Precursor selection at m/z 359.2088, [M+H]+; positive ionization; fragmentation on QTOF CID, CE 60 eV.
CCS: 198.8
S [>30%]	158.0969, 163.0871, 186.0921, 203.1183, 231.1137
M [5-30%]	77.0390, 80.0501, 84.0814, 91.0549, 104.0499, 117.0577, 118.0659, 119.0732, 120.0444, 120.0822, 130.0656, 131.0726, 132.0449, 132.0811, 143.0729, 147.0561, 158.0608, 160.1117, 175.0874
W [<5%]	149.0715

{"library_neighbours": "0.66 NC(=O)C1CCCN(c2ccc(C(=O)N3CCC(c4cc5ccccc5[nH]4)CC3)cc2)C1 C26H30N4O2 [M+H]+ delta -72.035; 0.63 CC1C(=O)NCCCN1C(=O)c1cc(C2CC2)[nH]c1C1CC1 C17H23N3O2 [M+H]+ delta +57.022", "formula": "C19H26N4O3", "rdbe": "9", "groups": "amide, lactam, aniline nitrogen, benzene ring, piperidine", "smiles": "NC(=O)C1CCCN(c2ccc(C(=O)NC3CCCCNC3=O)cc2)C1", "name": "1-{4-[(2-oxoazepan-3-yl)carbamoyl]phenyl}piperidine-3-carboxamide"}
